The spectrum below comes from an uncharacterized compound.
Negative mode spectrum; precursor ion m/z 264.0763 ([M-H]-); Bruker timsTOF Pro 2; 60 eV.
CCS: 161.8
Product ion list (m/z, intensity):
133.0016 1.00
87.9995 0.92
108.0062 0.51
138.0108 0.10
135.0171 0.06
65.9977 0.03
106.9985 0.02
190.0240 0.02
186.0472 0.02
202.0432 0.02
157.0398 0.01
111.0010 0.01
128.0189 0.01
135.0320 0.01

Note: [M-H]- assumed; M = 264.0763 + 1.0073 = 265.0836 Da.
formula_candidates=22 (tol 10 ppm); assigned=C10H11F4N3O; error=-0.9 ppm; rdbe=5
With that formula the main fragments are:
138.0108 C5HFN3O-, loss of C5H9F3
135.0171 C4H2F3N2-, loss of C6H8FNO
133.0016 C4F3N2-, loss of C6H10FNO
Top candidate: 4-fluoro-1-[4-(trifluoromethyl)-1H-pyrazole-5-carbonyl]piperidine, C10H11F4N3O, SMILES N1(C(=O)c2[nH]ncc2C(F)(F)F)CCC(F)CC1
Closely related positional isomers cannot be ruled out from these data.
